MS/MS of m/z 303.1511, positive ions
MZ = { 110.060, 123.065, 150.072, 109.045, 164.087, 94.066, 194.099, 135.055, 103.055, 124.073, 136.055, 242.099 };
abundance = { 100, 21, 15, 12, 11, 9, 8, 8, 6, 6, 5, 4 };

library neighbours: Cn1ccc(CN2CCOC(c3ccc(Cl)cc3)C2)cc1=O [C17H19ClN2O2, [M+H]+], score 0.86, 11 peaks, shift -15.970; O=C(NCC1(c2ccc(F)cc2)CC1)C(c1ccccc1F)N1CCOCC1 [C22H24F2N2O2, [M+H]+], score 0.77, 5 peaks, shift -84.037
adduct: [M+H]+
formula: C17H19FN2O2
fragments: 194.099 C11H13FNO+; 164.087 C10H11FN+; 150.072 C9H9FN+; 135.055 C7H7N2O+; 110.060 C6H8NO+; 109.045 C7H6F+; 103.055 C8H7+; 94.066 C6H8N+
diagnostic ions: 109.045 = fluorobenzyl
groups: tertiary amine; benzene ring; pyridine; morpholine; aryl fluoride
name: 4-{[2-(4-fluorophenyl)morpholin-4-yl]methyl}-1-methyl-1,2-dihydropyridin-2-one
smiles: Cn1ccc(CN2CCOC(c3ccc(F)cc3)C2)cc1=O
instrument: Bruker timsTOF Pro 2
collision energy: 40 eV
ccs: 172.2
